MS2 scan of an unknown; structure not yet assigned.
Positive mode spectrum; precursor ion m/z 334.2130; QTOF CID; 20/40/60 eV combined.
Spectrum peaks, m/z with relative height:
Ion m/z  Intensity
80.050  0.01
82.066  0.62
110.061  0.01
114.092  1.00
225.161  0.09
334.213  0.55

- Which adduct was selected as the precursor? [M+H]+
- Assigned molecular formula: C18H27N3O3
- What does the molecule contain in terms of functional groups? amide; methoxy; tertiary amine; pyridine; piperidine; pyrrolidine
- Predicted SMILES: COC1CC(C(=O)N2CCC(Oc3cc(C)ccn3)CC2)N(C)C1
- Compound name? 2-({1-[(2S,4S)-4-methoxy-1-methylpyrrolidine-2-carbonyl]piperidin-4-yl}oxy)-4-methylpyridine
